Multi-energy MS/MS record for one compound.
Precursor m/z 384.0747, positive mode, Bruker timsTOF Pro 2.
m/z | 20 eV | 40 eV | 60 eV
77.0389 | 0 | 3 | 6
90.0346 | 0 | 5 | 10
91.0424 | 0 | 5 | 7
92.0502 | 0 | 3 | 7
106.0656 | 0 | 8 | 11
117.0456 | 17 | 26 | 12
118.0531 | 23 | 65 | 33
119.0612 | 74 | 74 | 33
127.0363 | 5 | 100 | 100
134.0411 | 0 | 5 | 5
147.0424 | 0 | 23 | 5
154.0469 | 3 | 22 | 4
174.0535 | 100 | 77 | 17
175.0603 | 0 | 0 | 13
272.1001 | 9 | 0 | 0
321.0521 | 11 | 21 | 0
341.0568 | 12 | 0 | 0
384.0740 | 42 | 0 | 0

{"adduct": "[M+H]+", "formula": "C15H12F3N5O2S", "smiles": "n1cn(-c2cccc(S(=O)(=O)Nc3ccc(C)c(C(F)(F)F)c3)c2)nn1", "name": "N-[4-methyl-3-(trifluoromethyl)phenyl]-3-(1H-1,2,3,4-tetrazol-1-yl)benzene-1-sulfonamide"}
